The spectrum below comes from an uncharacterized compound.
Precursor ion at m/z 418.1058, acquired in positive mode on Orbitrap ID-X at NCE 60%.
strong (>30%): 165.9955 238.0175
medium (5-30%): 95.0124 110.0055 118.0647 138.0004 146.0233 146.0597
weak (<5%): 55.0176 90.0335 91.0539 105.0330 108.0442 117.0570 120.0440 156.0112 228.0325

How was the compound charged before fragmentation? [M+H]+
Peak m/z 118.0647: C8H8N+
What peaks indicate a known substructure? 105.0330 = benzoyl
Which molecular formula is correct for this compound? C19H19N3O6S
Equivalents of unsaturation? 12
Please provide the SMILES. O=C(c1cccc(N2C(=O)CCS2(=O)=O)c1)N1CCN(C(=O)c2ccco2)CC1
